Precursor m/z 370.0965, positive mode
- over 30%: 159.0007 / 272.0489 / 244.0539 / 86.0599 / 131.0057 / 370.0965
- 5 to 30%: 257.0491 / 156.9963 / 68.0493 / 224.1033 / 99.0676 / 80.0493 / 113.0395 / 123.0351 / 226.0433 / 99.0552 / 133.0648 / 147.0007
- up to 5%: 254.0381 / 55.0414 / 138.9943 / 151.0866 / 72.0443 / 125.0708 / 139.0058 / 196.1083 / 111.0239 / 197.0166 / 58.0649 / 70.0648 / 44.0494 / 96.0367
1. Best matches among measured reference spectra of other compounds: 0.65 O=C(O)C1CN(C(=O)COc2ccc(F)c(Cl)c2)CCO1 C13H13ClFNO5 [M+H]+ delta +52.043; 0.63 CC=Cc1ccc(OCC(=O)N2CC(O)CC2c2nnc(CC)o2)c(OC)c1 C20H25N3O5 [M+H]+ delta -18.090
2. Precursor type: [M+H]+
3. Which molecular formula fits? C16H17ClFN3O4
4. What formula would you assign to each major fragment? 272.0489 C12H12ClFNO3+; 244.0539 C11H12ClFNO2+; 159.0007 C7H5ClFO+
5. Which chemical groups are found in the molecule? amide, alcohol, benzene ring, pyrrolidine, aryl fluoride, aryl chloride
6. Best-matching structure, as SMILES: CCc1nnc(C2CC(O)CN2C(=O)COc2ccc(F)c(Cl)c2)o1
7. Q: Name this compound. 2-(3-chloro-4-fluorophenoxy)-1-[(2R,4R)-2-(5-ethyl-1,3,4-oxadiazol-2-yl)-4-hydroxypyrrolidin-1-yl]ethan-1-one
8. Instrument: Orbitrap ID-X
9. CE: merged NCE 20/30/60
